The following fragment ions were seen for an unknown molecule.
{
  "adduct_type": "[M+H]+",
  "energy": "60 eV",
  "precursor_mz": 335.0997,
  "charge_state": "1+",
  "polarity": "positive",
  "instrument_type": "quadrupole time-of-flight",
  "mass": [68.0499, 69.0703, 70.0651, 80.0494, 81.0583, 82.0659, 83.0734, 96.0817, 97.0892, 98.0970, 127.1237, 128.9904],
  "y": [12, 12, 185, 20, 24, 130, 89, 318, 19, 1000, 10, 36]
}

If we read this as [M+H]+, the neutral should be 335.0997 - 1.0073 = 334.0924 Da.
90 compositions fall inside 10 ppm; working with C14H20ClFN2O2S (+1.9 ppm; RDBE 5).
Can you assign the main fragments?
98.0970 C6H12N+, loss of C8H9ClFNO2S
96.0817 C6H10N+, loss of C8H11ClFNO2S
83.0734 C5H9N+, loss of C9H12ClFNO2S
82.0659 C5H8N+, loss of C9H13ClFNO2S
70.0651 C4H8N+, loss of C10H13ClFNO2S
Note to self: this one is CCN(C1CCN(C)CC1)S(=O)(=O)c1cc(F)cc(Cl)c1, C14H20ClFN2O2S.
